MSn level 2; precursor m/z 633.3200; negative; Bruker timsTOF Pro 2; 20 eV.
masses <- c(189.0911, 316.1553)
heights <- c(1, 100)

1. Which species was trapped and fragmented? [2M-H]-
2. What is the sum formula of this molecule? C18H23NO4
3. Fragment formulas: 316.1553 C18H22NO4-
4. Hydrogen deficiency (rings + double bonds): 8
5. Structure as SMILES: CC1(C(=O)N2CCOC(CC(=O)O)C2)CCCc2ccccc21
